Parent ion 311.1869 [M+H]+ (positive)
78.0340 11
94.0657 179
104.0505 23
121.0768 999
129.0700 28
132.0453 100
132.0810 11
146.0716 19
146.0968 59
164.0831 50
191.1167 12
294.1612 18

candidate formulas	C18H22N4O (+0.8 ppm), C15H31FOS2 (-1.3 ppm), C8H20F2N10O (+2.1 ppm), C16H27N2O2P (-4.5 ppm), C13H22F4N4 (+5.0 ppm); 22 CHNOPSFCl formulas within 10 ppm
formula	C18H22N4O
smiles	NC(Cc1ccccn1)C(=O)NC1CNCC1c1ccccc1
name	(2R)-2-amino-N-[(3RS,4SR)-4-phenylpyrrolidin-3-yl]-3-(pyridin-2-yl)propanamide
instrument	Bruker timsTOF Pro 2
collision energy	40 eV
ccs	175.2
